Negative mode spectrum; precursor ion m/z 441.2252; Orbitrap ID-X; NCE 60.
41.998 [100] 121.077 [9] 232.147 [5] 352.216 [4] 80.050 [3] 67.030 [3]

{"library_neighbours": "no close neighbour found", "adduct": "[M+HCOO]-", "neutral_mass": "396.2274", "candidate_formulas": "C21H28N6O2 (-1.0 ppm), C20H32N2O6 (+2.4 ppm), C19H41O2PS2 (-3.9 ppm), C29H29F (+4.2 ppm), C26H33FS (-4.3 ppm); 32 CHNOPSFCl formulas within 5 ppm", "formula": "C21H28N6O2", "diagnostic_ions": "41.998 = cyanate", "name": "3-{1-[6-(azepan-1-yl)pyridine-3-carbonyl]piperidin-3-yl}-1H-pyrazole-5-carboxamide", "smiles": "NC(=O)c1cc(C2CCCN(C(=O)c3ccc(N4CCCCCC4)nc3)C2)[nH]n1"}
